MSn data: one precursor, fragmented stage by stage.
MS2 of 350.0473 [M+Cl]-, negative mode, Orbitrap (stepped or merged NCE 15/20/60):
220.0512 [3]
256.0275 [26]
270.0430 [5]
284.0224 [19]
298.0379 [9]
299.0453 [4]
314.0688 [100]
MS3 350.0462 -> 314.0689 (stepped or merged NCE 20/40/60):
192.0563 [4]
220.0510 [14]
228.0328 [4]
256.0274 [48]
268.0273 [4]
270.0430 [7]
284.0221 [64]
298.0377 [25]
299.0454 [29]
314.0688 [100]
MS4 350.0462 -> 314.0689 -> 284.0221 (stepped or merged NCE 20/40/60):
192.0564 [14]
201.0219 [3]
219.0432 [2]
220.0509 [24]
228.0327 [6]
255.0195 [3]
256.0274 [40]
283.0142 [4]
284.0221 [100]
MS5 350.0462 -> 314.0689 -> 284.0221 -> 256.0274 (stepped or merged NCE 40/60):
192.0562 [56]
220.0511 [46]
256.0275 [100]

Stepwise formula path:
C16H14Cl2N3O2- -(ClH)-> C16H13ClN3O2- -(C2H6)-> C14H7ClN3O2- -(CO)-> C13H7ClN3O-
Q: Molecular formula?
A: C16H14ClN3O2
Q: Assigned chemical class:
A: Diazanaphthalenes / Benzodiazines
Q: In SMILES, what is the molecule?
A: COc1cc2ncnc(Nc3cccc(Cl)c3)c2cc1OC
Q: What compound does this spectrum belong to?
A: Tyrphostin
